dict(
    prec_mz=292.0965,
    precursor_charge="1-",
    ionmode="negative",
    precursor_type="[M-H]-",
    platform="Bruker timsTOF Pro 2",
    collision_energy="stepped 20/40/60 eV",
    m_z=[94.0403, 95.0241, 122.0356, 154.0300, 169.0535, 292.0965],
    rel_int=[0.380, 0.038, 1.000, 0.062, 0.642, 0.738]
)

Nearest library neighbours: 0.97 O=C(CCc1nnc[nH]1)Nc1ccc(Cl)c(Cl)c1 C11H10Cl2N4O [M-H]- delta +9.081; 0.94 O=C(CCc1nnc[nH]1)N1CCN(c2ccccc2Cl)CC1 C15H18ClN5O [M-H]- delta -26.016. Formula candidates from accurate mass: C12H16N5O2P (-1.3 ppm), C13H16ClN5O (-1.9 ppm), C14H11N7O (+4.3 ppm), C7H18ClF2N5O3 (-9.7 ppm); 35 CHNOPSFCl formulas within 10 ppm. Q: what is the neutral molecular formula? C13H16ClN5O. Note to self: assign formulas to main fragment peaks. 169.0535 C8H10ClN2-, 122.0356 C5H4N3O-, 94.0403 C4H4N3-. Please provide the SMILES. c1(NC(=O)CCc2nnc[nH]2)cc(Cl)ccc1N(C)C.
